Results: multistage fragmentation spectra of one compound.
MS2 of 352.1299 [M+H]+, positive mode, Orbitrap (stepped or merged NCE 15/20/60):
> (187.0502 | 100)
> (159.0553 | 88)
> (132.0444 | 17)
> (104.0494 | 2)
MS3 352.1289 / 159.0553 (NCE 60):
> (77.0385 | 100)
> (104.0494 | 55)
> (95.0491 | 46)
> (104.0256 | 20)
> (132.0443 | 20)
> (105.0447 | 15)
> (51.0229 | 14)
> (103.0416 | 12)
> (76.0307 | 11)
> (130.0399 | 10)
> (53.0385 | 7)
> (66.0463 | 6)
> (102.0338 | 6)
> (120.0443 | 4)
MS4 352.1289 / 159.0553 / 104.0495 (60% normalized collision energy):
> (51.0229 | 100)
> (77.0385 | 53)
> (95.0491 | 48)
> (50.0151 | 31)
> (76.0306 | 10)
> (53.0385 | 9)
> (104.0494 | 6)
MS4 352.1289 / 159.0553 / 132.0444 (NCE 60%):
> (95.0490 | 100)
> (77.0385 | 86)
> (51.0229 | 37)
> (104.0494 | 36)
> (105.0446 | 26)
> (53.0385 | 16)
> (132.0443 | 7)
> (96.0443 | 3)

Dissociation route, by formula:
C19H18N3O4+, minus C10H11NO3 gives C9H7N2O+, minus C2HNO gives C7H6N+
C19H18N3O4+, minus C10H11NO3 gives C9H7N2O+, minus CHN gives C8H6NO+
Identify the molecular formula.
C19H17N3O4
Resolved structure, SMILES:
O=C(Cn1ncc2ccccc2c1=O)NC(Cc1ccccc1)C(=O)O
